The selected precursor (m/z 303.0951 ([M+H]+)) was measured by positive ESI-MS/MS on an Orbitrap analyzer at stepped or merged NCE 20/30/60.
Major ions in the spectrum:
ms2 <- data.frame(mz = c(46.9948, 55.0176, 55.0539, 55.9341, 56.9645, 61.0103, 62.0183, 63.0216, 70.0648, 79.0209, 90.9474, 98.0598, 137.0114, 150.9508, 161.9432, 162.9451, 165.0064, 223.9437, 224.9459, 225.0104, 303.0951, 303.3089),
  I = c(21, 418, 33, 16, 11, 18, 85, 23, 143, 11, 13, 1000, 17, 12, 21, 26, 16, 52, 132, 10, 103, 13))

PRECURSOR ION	C13H14F3N2O3+
FORMULA	C13H13F3N2O3
RDBE	7
SMILES	C1CCC(C(=O)Nc2ccc(OC(F)F)c(F)c2)NC1=O
